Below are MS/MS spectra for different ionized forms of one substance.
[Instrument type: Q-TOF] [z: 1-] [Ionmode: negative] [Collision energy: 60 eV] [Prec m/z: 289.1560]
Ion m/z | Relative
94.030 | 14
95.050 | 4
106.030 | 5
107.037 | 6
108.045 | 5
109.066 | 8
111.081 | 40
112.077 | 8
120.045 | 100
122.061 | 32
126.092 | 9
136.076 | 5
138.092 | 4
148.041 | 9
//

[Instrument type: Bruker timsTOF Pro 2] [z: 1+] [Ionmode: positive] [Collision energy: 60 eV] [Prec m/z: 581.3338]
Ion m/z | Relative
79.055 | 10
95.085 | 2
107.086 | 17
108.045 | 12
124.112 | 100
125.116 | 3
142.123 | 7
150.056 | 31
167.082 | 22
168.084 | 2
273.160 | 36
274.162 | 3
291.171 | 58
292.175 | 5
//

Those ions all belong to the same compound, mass 290.1633 from 289.1560 as [M-H]-; 290.1633 from 581.3338 as [2M+H]+.
formula: C16H22N2O3
fragments: from the [2M+H]+ precursor, 291.171 C16H23N2O3+, 273.160 C16H21N2O2+, 167.082 C8H11N2O2+, 150.056 C8H8NO2+, 124.112 C8H14N+
smiles: O=C(CCc1ccc(=O)[nH]c1)N1CCC(O)C12CCCC2
name: 5-(3-{4-hydroxy-1-azaspiro[4.4]nonan-1-yl}-3-oxopropyl)-1,2-dihydropyridin-2-one
